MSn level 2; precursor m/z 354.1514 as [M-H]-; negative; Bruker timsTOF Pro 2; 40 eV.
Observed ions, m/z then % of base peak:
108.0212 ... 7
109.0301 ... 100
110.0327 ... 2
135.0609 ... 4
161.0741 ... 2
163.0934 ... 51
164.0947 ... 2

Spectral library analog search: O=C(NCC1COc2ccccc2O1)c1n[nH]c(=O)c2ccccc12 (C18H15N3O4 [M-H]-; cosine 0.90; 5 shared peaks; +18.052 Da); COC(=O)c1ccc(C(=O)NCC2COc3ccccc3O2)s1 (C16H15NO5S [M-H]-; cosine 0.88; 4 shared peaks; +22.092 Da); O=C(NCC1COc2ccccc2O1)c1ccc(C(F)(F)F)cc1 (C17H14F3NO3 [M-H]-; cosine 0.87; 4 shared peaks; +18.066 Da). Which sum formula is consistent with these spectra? C21H22FNO3. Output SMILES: O=C(NCC1COc2ccccc2O1)C1(c2cccc(F)c2)CCCC1. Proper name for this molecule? N-[(2,3-dihydro-1,4-benzodioxin-2-yl)methyl]-1-(3-fluorophenyl)cyclopentane-1-carboxamide.
